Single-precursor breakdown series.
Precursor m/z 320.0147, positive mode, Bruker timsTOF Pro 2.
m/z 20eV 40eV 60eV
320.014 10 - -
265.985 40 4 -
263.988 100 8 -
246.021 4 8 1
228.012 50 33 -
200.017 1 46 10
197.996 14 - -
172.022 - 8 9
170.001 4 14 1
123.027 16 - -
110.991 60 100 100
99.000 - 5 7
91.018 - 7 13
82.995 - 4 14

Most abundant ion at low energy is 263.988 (C12H7ClNO2S+); at high energy it is 110.991 (C5H3OS+).
{"adduct": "[M+H]+", "formula": "C15H10ClNO3S", "smiles": "C#CCOC(=O)c1ccc(Cl)c(NC(=O)c2cccs2)c1"}
